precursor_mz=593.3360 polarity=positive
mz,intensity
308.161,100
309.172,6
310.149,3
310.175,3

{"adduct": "[2M+Na]+", "neutral_mass": "285.1729", "formula": "C18H23NO2", "instrument": "Bruker timsTOF Pro 2", "collision_energy": "20 eV"}
